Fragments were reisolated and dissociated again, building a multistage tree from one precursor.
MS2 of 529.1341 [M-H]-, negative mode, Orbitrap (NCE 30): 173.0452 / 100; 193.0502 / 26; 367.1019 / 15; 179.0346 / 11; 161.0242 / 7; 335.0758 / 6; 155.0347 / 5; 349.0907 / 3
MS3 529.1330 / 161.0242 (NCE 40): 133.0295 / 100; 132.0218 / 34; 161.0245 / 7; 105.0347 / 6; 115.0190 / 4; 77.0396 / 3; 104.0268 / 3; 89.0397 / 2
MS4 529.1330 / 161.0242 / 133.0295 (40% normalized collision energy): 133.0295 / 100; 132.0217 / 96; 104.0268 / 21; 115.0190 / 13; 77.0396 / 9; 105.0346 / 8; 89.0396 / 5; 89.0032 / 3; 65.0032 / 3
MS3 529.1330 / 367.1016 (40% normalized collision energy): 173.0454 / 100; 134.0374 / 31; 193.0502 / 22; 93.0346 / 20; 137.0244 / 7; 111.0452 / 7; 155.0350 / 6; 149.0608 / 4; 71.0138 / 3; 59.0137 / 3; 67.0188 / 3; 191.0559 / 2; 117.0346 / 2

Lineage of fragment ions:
C26H25O12-, minus C17H20O9 gives C9H5O3-, minus CO gives C8H5O2-
C26H25O12-, minus C9H6O3 gives C17H19O9-
Question: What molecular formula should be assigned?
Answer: C26H26O12
Question: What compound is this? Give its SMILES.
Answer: c1cc(C=CC(=O)OC2CC(O)(C(=O)O)CC(O)C2OC(=O)C=Cc2ccc(OC)c(O)c2)cc(O)c1O
